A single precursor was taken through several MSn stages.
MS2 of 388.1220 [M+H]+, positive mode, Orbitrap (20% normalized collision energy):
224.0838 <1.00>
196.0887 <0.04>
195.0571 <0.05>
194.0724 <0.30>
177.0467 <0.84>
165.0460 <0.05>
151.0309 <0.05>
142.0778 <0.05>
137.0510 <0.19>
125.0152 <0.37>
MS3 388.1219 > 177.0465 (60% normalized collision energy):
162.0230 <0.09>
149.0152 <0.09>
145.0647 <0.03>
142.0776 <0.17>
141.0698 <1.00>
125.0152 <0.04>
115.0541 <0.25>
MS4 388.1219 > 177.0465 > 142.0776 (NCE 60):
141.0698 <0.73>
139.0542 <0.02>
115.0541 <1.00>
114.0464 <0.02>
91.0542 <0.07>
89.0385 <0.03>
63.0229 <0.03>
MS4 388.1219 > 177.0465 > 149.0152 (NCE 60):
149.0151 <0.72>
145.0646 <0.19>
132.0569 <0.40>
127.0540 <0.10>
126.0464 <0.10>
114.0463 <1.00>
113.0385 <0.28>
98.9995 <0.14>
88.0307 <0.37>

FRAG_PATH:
C20H20ClFN3O2+ -(C9H10FN3O2)-> C11H10Cl+ -(Cl)-> C11H10+
C20H20ClFN3O2+ -(C9H10FN3O2)-> C11H10Cl+ -(C2H4)-> C9H6Cl+
1. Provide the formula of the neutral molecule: C20H19ClFN3O2
2. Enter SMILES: Fc1ccc(-c2noc(CNC3(Cc4ccc(Cl)cc4)CCOC3)n2)cc1
